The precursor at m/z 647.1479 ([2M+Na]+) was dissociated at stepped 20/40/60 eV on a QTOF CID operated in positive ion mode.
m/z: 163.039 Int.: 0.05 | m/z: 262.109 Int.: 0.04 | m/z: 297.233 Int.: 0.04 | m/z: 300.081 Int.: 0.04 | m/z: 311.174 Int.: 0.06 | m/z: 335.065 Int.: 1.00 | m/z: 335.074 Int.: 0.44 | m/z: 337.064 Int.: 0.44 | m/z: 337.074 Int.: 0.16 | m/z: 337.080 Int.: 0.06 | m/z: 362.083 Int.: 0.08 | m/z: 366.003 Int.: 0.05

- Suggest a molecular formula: C16H13ClN4O
- Best-matching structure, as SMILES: Cc1c(C(=O)Nc2ccccc2Cl)cnn1-c1ccccn1
